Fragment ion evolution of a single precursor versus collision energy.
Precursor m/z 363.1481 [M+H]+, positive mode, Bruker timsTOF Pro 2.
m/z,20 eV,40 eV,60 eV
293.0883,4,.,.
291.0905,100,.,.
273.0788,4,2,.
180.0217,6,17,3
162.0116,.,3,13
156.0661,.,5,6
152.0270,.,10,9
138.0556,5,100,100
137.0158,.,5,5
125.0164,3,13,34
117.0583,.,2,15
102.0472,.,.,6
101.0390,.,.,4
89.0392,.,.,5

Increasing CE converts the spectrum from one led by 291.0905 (C15H16ClN2O2+) to one led by 138.0556 (C7H8NO2+).
1. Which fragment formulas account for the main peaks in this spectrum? 291.0905 C15H16ClN2O2+, 180.0217 C9H7ClNO+, 162.0116 C9H5ClN+, 138.0556 C7H8NO2+, 125.0164 C7H6Cl+, 117.0583 C8H7N+
2. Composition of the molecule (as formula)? C19H23ClN2O3
3. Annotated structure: CC(C)c1cc(C(=O)N2CC(c3ccccc3Cl)OCC2(C)C)no1
4. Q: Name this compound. 2-(2-chlorophenyl)-5,5-dimethyl-4-[5-(propan-2-yl)-1,2-oxazole-3-carbonyl]morpholine
